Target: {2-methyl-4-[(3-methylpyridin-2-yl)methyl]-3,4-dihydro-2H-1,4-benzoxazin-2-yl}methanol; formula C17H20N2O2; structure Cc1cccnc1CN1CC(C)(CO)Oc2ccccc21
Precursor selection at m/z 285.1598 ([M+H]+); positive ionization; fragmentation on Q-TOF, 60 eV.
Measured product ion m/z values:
(77.039 100) C6H5+
(80.050 195) C5H6N+
(93.034 116) C6H5O+
(106.066 164) C7H8N+
(107.074 218) C7H9N+
(109.053 462) C6H7NO+
(120.045 999) C7H6NO+
(120.082 181) C8H10N+
(133.053 177) C8H7NO+
(146.061 143) C9H8NO+
(148.077 242) C9H10NO+
(160.076 142) C10H10NO+
